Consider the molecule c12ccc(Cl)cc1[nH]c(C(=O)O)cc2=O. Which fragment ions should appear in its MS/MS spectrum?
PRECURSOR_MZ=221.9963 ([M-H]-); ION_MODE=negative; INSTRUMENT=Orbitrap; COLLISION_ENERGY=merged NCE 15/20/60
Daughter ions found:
{114.034/4.0 142.029/24.1 178.006/100.0 221.996/24.1}
